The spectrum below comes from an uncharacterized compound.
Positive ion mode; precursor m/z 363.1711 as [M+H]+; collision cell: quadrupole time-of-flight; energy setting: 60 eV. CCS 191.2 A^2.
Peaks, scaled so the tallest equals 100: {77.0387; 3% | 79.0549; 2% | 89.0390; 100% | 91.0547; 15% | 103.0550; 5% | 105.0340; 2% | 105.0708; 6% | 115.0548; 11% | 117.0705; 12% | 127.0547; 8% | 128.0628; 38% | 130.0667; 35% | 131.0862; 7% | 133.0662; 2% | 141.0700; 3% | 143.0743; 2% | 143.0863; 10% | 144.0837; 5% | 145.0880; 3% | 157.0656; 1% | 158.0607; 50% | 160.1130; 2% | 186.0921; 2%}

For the [M+H]+ case the neutral comes to 363.1711 - 1.0073 = 362.1638 Da.
Accurate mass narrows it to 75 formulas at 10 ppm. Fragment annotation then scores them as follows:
C15H22N8OS +0.3 ppm, 98%
C19H23FN2O4 -1.0 ppm, 99%
C22H22N2O3 +2.2 ppm, 98%
Fragment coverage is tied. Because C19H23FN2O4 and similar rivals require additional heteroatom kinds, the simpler C22H22N2O3 is chosen (+2.2 ppm; RDBE 13).
Fragment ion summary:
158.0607 C10H8NO+, loss of C12H15NO2
130.0667 C9H8N+, loss of C13H15NO3
128.0628 C10H8+, loss of C12H15N2O3
91.0547 C7H7+, loss of C15H16N2O3
89.0390 C7H5+, loss of C15H18N2O3
The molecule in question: 1-(1-methyl-1H-indole-2-carbonyl)-4-phenylpiperidine-4-carboxylic acid (C22H22N2O3), SMILES Cn1c(C(=O)N2CCC(C(=O)O)(c3ccccc3)CC2)cc2ccccc21.
